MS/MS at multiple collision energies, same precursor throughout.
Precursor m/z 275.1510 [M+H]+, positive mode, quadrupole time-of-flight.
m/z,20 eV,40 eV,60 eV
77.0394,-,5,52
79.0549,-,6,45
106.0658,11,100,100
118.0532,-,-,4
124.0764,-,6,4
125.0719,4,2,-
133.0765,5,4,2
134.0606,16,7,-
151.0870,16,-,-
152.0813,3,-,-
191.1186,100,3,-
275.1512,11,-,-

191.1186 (C11H15N2O+) dominates at low energy and 106.0658 (C7H8N+) at high energy.
Fragments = 191.1186 C11H15N2O+; 151.0870 C8H11N2O+; 134.0606 C8H8NO+; 106.0658 C7H8N+; 77.0394 C6H5+
Formula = C14H18N4O2
Smiles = CCc1ccnc(C(=O)NC(C)(C)c2nc(C)no2)c1
